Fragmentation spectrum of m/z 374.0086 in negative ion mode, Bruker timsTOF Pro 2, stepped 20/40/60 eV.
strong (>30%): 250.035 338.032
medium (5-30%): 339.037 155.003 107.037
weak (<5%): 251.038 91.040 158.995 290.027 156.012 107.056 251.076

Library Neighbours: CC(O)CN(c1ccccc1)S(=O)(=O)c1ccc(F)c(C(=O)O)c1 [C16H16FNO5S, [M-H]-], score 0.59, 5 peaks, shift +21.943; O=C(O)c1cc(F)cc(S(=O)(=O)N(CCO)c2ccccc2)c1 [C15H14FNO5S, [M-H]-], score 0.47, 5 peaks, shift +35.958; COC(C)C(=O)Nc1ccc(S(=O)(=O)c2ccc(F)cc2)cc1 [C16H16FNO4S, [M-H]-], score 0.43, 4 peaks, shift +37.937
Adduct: [M+Cl]-
Neutral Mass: 339.0399
Candidate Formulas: C10H21Cl2FNO2PS (+0.1 ppm), C15H14FNO3S2 (-2.1 ppm), C18H8ClF2N3 (+5.1 ppm), C8H12F3NO10 (-6.3 ppm), C16H12F3NS2 (+8.5 ppm); 101 CHNOPSFCl formulas within 10 ppm
Formula: C15H14FNO3S2
Groups: amide, sulfone, thioether, benzene ring, aryl fluoride
Smiles: CSCC(=O)Nc1ccc(S(=O)(=O)c2ccc(F)cc2)cc1
